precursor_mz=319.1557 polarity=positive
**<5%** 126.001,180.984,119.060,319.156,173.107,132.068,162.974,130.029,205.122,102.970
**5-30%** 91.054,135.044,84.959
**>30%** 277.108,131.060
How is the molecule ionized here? [M+H]+. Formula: C19H18N4O. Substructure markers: 91.054 = benzyl/tropylium. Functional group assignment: amide; nitrile; benzene ring; imidazole. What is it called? 4-CYANO-N-{[1-(PROPAN-2-YL)-1H-1,3-BENZODIAZOL-5-YL]METHYL}BENZAMIDE. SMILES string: CC(C)n1cnc2cc(CNC(=O)c3ccc(C#N)cc3)ccc21. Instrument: Orbitrap ID-X. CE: NCE 45%.
